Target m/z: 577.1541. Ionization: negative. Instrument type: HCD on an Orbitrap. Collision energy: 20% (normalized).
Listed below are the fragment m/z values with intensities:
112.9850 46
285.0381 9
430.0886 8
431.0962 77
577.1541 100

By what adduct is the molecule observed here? [M-H]-
Candidate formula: C27H30O14
Top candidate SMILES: c12cc(OC3OC(C)C(O)C(O)C3O)cc(O)c1c(=O)c(OC1OC(C)C(O)C(O)C1O)c(-c1ccc(O)cc1)o2
Compound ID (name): Kaempferitrin
Which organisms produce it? Arabidopsis thaliana, Chenopodiastrum murale, Justicia spicigera, Humulus lupulus, among others
